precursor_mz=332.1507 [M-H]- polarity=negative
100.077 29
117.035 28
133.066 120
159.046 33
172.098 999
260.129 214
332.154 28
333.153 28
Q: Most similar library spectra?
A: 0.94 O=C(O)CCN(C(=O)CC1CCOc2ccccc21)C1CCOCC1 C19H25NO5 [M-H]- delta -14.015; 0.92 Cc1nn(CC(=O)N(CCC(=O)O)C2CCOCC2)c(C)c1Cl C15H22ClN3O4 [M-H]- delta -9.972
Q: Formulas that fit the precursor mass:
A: C18H23NO5 (+1.1 ppm), C13H23F4NO4 (+5.0 ppm), C19H24FNOS (+5.1 ppm), C12H25F2NO7 (-5.8 ppm), C12H21F2N7S (+9.8 ppm); 39 CHNOPSFCl formulas within 10 ppm
Q: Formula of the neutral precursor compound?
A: C18H23NO5
Q: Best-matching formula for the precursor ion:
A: C18H22NO5-
Q: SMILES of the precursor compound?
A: O=C(O)CCN(C(=O)C1CCOc2ccccc21)C1CCOCC1
Q: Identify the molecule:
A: 3-[1-(3,4-dihydro-2H-1-benzopyran-4-yl)-N-(oxan-4-yl)formamido]propanoic acid
Q: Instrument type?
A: Bruker timsTOF Pro 2
Q: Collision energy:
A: 20/40/60 eV combined
Q: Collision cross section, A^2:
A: 191.4
